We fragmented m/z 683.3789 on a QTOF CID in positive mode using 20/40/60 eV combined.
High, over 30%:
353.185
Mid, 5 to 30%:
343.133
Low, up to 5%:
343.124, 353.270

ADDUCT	[2M+Na]+
FORMULA	C19H26N2O3
